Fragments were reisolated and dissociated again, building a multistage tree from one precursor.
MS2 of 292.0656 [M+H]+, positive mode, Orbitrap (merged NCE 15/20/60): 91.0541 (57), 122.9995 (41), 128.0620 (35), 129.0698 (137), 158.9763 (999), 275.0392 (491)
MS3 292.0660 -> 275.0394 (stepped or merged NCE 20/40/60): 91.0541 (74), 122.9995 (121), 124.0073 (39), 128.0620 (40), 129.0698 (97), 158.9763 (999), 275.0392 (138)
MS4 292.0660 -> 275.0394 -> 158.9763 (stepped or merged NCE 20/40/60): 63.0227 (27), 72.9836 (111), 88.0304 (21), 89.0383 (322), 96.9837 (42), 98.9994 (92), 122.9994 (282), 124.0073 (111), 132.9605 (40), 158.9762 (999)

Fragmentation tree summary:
C16H16Cl2N+ -(H3N)-> C16H13Cl2+ -(C9H8)-> C7H5Cl2+
1. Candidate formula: C16H15Cl2N
2. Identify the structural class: Benzenoids / Tetralins
3. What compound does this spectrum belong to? Dasotraline
4. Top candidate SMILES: NC1CCC(c2ccc(Cl)c(Cl)c2)c2ccccc21
